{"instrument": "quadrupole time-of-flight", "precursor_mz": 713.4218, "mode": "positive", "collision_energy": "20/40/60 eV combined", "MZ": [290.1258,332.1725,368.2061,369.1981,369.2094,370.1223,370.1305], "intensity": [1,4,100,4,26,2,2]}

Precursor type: [2M+Na]+. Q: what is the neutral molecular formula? C18H27N5O2. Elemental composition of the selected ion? C36H54N10NaO4+. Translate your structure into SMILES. O=C(NC1CCCC1)N1CCCC(C(=O)N2CCc3[nH]ncc3C2)C1.
